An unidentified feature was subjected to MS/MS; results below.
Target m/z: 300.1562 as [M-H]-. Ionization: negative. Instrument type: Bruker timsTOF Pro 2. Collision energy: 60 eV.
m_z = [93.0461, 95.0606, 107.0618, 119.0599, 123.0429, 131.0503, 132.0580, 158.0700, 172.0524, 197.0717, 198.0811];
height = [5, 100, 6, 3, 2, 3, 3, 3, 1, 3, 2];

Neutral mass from [M-H]-: 300.1562 + 1.0073 = 301.1635 Da.
Accurate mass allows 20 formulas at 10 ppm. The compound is C14H19N7O (-5.4 ppm, 9 rings plus double bonds).
Candidate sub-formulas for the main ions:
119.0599 C7H7N2-, loss of C7H11N5O
107.0618 C6H7N2-, loss of C8H11N5O
95.0606 C5H7N2-, loss of C9H11N5O
93.0461 C5H5N2-, loss of C9H13N5O
Likely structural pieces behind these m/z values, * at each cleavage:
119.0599 *C1CCc2cncn2C1
107.0618 *CCc1cncn1C*
Answer: C14H19N7O, O=C(NCc1nnnn1CC1CC1)C1CCc2cncn2C1
